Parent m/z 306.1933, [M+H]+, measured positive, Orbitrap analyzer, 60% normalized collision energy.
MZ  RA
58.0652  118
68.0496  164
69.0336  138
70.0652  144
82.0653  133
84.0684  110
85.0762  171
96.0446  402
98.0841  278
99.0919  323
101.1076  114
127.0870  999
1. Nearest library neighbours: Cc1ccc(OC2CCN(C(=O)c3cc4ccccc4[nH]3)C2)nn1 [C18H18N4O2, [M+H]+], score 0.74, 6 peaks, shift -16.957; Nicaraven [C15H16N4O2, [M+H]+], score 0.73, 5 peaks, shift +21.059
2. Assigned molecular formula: C15H23N5O2
3. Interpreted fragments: 127.0870 C6H11N2O+; 99.0919 C5H11N2+; 98.0841 C5H10N2+; 96.0446 C5H6NO+; 85.0762 C4H9N2+; 70.0652 C4H8N+; 69.0336 C4H5O+; 68.0496 C4H6N+
4. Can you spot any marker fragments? 70.0652 = pyrrolinium (proline/pyrrolidine immonium)
5. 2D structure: Cc1ccc(OC2CCN(C(=O)N3CCN(C)CC3)C2)nn1
